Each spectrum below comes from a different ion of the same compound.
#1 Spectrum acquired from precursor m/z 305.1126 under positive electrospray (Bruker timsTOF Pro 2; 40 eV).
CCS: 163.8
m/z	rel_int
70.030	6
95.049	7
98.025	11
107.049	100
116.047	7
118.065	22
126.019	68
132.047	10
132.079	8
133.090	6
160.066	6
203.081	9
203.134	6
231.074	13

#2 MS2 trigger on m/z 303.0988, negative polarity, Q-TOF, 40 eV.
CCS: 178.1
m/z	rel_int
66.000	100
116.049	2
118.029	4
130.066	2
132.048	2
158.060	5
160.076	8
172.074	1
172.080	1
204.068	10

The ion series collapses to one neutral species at 304.1053 from 305.1126 as [M+H]+; 304.1061 from 303.0988 as [M-H]-.
1. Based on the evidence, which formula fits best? C15H16N2O5
2. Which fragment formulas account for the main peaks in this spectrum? from the [M+H]+ precursor, 160.066 C9H8N2O+; 132.047 C8H6NO+; 126.019 C5H4NO3+; 118.065 C8H8N+; 98.025 C4H4NO2+
3. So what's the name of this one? 3-[4-(3-methoxy-1,2-oxazole-5-amido)phenyl]-2-methylpropanoic acid
4. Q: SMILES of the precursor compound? COc1cc(C(=O)Nc2ccc(CC(C)C(=O)O)cc2)on1
